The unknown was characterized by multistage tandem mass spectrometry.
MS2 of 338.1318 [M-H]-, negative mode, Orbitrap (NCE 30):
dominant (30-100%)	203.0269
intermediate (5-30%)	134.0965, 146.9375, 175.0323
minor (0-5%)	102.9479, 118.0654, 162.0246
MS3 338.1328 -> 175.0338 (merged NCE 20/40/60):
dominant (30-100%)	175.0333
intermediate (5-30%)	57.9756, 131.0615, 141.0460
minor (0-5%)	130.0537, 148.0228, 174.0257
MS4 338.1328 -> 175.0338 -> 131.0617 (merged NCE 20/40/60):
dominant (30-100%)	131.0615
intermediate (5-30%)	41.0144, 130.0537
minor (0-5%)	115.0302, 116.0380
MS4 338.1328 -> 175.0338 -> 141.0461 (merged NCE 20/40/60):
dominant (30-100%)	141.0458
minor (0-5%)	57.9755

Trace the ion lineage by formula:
C19H20N3OS- -(C10H13NO)-> C9H7N2S- -(CS)-> C8H7N2-
C19H20N3OS- -(C10H13NO)-> C9H7N2S- -(H2S)-> C9H5N2-
1. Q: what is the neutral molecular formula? C19H21N3OS
2. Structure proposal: Cc1cccc2[nH]c(SCC(=O)N(c3ccccc3)C(C)C)nc12
